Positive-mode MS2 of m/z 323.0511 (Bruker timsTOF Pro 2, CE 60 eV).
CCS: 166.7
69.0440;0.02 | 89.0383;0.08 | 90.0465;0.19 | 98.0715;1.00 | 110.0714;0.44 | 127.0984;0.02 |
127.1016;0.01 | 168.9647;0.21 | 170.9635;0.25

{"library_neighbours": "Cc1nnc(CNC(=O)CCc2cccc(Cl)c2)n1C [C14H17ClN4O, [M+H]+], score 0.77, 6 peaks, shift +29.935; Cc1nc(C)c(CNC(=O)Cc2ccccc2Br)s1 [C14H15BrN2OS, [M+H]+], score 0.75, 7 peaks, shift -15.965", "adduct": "[M+H]+", "formula": "C13H15BrN4O", "fragments": "168.9647 C7H6Br+, 110.0714 C5H8N3+, 98.0715 C4H8N3+, 90.0465 C7H6+, 89.0383 C7H5+", "smiles": "Cc1nnc(CNC(=O)Cc2cccc(Br)c2)n1C"}
